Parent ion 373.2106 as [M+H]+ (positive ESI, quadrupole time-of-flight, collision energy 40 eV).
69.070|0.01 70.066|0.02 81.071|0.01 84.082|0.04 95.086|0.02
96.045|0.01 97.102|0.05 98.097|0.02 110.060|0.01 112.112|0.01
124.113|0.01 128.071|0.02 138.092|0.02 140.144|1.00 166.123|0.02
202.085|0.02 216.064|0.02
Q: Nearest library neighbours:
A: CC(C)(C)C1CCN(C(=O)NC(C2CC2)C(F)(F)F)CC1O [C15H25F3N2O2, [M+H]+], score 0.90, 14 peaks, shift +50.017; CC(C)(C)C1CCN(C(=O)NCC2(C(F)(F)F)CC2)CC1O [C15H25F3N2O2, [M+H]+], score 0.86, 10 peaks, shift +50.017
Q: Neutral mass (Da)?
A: 372.2025
Q: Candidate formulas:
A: C14H25FN8O3 (-0.1 ppm), C15H33ClN2O6 (+1.6 ppm), C19H27F3N2O2 (+2.3 ppm), C22H26F2N2O (+5.4 ppm), C14H28N8O2S (-6.1 ppm); 57 CHNOPSFCl formulas within 10 ppm
Q: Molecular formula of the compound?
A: C19H27F3N2O2
Q: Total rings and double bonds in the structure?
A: 6
Q: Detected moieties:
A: alcohol, urea, benzene ring, piperidine, trifluoromethyl
Q: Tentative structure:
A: CC(C)(C)C1CCN(C(=O)NC(Cc2ccccc2)C(F)(F)F)CC1O
